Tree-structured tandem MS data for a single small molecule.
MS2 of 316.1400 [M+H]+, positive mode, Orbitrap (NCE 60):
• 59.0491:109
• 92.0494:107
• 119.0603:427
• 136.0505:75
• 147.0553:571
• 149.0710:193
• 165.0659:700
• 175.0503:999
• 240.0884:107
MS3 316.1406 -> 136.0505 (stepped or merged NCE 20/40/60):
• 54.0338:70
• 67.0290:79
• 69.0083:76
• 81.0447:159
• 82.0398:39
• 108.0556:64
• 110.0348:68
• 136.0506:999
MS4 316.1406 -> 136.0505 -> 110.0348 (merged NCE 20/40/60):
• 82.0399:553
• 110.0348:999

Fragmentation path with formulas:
C15H18N5O3+ -(C9H12N2O2)-> C6H6N3O+ -(C2H2)-> C4H4N3O+
{"formula": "C15H17N5O3", "name": "N-[1-(2-methoxyethyl)-1H-pyrazol-3-yl]-1-methyl-2-oxo-2,3-dihydro-1H-1,3-benzodiazole-5-carboxamide", "smiles": "COCCn1ccc(NC(=O)c2ccc3c(c2)[nH]c(=O)n3C)n1"}
